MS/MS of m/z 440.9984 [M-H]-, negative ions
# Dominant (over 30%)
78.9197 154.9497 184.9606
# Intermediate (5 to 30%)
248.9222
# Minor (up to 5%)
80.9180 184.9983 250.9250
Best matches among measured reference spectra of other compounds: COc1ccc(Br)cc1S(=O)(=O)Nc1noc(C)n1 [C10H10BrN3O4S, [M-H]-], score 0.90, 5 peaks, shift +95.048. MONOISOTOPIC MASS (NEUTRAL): 442.0059. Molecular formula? C14H15BrN6O4S. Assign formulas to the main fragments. 248.9222 C7H6BrO3S-; 184.9606 C7H6BrO-; 154.9497 C6H4Br-; 78.9197 Br-. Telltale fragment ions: 78.9197 = bromide. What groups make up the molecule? methoxy, sulfonamide, benzene ring, aryl bromide. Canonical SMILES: COc1ccc(Br)cc1S(=O)(=O)Nc1nnn(Cc2noc(C)n2)c1C. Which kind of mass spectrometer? Bruker timsTOF Pro 2. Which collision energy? 40 eV. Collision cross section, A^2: 188.8.
